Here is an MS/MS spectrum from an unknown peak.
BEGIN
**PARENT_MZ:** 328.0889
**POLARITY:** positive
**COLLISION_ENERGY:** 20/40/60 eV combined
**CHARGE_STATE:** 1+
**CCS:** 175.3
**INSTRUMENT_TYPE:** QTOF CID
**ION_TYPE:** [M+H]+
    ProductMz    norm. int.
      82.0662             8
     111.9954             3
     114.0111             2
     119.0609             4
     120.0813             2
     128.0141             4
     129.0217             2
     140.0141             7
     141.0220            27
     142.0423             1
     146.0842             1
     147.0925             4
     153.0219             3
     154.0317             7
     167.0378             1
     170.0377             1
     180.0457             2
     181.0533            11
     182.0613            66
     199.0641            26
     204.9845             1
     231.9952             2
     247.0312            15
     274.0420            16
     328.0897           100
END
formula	C14H18ClN3O2S
smiles	O=S(=O)(c1cnc(N2CC=CCC2)c(Cl)c1)N1CCCC1
